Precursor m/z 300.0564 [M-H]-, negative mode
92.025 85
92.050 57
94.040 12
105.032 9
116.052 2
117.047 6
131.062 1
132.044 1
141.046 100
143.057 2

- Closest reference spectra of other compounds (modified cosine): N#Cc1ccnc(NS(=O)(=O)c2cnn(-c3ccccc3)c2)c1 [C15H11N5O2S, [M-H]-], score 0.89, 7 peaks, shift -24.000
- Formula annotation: C13H11N5O2S
- What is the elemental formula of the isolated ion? C13H10N5O2S-
- Candidate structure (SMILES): O=S(=O)(Nc1ncccn1)c1cnn(-c2ccccc2)c1
- Instrument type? Bruker timsTOF Pro 2
- Energy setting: 60 eV
- CCS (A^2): 239.1
